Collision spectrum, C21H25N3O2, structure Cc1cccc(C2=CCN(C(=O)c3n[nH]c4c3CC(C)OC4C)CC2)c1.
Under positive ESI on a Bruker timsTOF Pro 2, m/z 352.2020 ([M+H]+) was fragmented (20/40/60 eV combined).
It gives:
179.0827/100
208.1090/39
135.0564/32
157.1022/24
142.0787/19
141.0707/6
129.0708/4
352.2037/3
CCS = 194.5
